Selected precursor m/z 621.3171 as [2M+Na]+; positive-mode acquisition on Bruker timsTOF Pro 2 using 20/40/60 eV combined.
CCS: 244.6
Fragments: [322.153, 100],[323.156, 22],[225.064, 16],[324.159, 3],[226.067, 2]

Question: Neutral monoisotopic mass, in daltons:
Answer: 299.1634
Question: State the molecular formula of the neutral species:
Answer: C17H21N3O2
Question: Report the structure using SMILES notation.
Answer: C=CCN(CC=C)C(=O)NC1CCN(c2ccccc2)C1=O
